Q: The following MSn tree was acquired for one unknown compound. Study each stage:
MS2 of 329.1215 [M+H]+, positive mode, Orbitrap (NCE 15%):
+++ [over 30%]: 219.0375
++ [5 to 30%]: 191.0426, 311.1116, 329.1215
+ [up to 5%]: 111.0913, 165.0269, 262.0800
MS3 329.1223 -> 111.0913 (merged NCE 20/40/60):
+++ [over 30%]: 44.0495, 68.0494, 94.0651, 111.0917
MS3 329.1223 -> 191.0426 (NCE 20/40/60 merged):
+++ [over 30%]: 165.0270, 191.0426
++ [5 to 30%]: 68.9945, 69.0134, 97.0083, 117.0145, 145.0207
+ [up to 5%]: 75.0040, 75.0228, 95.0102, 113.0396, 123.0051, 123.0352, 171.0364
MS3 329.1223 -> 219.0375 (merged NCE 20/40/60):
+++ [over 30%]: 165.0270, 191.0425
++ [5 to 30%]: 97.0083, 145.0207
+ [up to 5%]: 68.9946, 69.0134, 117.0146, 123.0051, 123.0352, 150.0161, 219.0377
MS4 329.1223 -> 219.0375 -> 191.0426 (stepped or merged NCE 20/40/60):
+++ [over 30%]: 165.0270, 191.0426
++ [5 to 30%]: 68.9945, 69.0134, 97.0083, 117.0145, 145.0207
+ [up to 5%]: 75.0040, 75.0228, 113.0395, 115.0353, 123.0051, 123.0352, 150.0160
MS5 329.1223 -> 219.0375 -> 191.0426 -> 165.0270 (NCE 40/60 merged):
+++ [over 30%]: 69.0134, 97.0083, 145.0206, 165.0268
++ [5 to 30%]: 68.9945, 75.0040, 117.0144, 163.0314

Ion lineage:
C14H16F3N4O2+ -(C8H5F3N2O2)-> C6H11N2+
C14H16F3N4O2+ -(C7H10N2O)-> C7H6F3N2O+
C14H16F3N4O2+ -(C6H10N2)-> C8H6F3N2O2+ -(CO)-> C7H6F3N2O+ -(C2H2)-> C5H4F3N2O+
- Which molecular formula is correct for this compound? C14H15F3N4O2
- Translate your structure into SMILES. CC(C(=O)NCCn1cccc1)n1nc(C(F)(F)F)ccc1=O
